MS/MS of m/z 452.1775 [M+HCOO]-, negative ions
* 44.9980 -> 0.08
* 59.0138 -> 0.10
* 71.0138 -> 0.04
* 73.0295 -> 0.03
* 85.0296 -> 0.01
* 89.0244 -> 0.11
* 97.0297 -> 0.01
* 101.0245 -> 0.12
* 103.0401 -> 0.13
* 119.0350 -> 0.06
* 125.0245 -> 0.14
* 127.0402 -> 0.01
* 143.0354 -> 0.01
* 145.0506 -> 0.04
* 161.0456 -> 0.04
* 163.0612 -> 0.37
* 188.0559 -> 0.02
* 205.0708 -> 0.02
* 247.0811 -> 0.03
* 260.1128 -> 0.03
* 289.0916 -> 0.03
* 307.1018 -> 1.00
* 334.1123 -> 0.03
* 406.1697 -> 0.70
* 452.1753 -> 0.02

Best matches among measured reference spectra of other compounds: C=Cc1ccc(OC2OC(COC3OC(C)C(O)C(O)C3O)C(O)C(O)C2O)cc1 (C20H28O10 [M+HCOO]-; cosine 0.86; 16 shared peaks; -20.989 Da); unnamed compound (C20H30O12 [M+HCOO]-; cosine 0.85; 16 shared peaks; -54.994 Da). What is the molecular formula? C17H29NO10. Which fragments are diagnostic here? 59.0138 = acetate or sugar cross-ring ion. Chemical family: Organooxygen compounds / Carbohydrates and carbohydrate conjugates. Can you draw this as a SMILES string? C1(O)C(C)OC(OCC2OC(OC(C#N)C(C)C)C(O)C(O)C2O)C(O)C1O. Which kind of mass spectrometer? Orbitrap ID-X. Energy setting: NCE 20.
